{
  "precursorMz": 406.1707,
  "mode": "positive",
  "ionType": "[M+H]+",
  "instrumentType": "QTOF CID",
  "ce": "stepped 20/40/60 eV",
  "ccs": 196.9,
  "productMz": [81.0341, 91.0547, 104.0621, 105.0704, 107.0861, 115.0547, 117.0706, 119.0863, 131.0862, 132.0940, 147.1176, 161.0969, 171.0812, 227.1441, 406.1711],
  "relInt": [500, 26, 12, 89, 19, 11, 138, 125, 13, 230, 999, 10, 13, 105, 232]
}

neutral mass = 405.1623
precursor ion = C22H24N5OS+
fragments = 147.1176 C11H15+; 132.0940 C10H12+; 119.0863 C9H11+; 117.0706 C9H9+; 81.0341 C5H5O+
diagnostic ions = 91.0547 = benzyl/tropylium
formula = C22H23N5OS
rdbe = 14
groups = thioether; benzene ring; furan
smiles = c1cncc(-c2nnc(SCc3ccc(C(C)(C)C)cc3)n2Cc2ccco2)n1
